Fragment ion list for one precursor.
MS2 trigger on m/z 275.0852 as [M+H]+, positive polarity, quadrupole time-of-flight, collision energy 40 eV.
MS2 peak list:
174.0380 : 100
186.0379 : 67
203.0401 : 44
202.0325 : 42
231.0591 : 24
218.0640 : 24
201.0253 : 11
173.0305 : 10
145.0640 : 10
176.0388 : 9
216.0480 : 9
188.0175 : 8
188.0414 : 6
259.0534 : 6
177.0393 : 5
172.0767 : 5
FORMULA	C14H14N2O2S
GROUPS	amide; methoxy; benzene ring; thiazole
SMILES	CNC(=O)c1cnc(C=Cc2cccc(OC)c2)s1
